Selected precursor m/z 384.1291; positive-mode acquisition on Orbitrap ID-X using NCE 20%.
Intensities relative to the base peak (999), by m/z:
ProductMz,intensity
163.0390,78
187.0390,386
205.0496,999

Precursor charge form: [M+NH4]+. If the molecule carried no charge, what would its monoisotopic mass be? 366.0951. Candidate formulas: C17H18O9 (+0.5 ppm), C9H19ClF3N6O2P (+1.4 ppm), C17H22Cl2F2O2 (-3.3 ppm), C21H16ClFN2O (+4.8 ppm), C12H12F2N10S (+4.8 ppm); 70 CHNOPSFCl formulas within 5 ppm. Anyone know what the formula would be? C17H18O9. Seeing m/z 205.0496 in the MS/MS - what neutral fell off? C6H13NO5. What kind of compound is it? Organooxygen compounds / Carbohydrates and carbohydrate conjugates. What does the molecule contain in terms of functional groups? carboxylic acid, alcohol, glycoside, benzene ring, furan. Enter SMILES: O=C(O)C=Cc1ccc2occc2c1OC1OC(CO)C(O)C(O)C1O.
